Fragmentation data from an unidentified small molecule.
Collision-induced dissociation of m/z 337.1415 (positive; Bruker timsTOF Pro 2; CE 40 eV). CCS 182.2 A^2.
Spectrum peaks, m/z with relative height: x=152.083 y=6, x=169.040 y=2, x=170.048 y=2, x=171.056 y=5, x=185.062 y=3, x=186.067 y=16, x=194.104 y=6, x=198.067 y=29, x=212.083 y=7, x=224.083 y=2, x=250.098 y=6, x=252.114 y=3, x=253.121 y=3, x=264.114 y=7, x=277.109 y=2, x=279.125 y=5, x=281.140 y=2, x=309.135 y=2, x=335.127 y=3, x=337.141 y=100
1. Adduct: [M+H]+
2. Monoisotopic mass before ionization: 336.1335
3. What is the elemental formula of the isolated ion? C17H17N6O2+
4. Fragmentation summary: 250.098 C15H12N3O+, 212.083 C12H10N3O+, 198.067 C11H8N3O+, 186.067 C10H8N3O+, 152.083 C7H10N3O+
5. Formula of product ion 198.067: C11H8N3O+
6. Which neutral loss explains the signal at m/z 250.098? C2H5N3O
7. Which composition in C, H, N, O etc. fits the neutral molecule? C17H16N6O2
8. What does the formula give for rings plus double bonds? 13
9. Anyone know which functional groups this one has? aniline nitrogen, benzene ring, piperidine, furan, pyrimidine
10. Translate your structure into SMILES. O=c1nc(C2CCN(c3ncnc4c3oc3ccccc34)CC2)[nH][nH]1
